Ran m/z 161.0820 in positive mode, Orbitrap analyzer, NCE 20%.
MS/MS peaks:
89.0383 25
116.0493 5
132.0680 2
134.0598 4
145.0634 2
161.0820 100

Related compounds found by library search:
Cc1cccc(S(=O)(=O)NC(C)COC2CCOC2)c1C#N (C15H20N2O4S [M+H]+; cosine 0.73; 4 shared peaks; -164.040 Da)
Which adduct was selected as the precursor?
[M+H]+
Formula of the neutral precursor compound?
C8H8N4
To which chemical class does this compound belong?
Organoheterocyclic compounds > Diazanaphthalenes > Benzodiazines
Give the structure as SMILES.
NNc1nncc2ccccc12
Compound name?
hydralazine
